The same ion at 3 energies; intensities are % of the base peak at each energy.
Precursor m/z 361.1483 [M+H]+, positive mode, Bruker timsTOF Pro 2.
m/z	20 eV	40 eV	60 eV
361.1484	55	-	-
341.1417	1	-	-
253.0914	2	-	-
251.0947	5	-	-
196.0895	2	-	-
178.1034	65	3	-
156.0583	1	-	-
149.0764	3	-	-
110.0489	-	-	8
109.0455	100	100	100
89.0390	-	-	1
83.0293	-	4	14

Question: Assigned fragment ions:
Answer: 178.1034 C11H13FN+; 109.0455 C7H6F+
Question: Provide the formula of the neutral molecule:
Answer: C20H22ClFN2O
Question: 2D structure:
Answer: Cc1cc(C)c(NC(=O)CN(Cc2ccc(F)cc2)C2CC2)c(Cl)c1
